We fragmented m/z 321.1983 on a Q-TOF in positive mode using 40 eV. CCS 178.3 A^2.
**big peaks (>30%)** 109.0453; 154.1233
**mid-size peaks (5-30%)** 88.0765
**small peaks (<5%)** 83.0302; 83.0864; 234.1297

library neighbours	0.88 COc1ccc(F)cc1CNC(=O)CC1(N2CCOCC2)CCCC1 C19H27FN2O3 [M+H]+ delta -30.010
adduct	[M+H]+
formula	C18H25FN2O2
fragments	154.1233 C9H16NO+; 109.0453 C7H6F+; 88.0765 C4H10NO+
diagnostic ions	109.0453 = fluorobenzyl
rdbe	7
smiles	O=C(CC1(N2CCOCC2)CCCC1)NCc1ccc(F)cc1
name	N-[(4-fluorophenyl)methyl]-2-[1-(morpholin-4-yl)cyclopentyl]acetamide
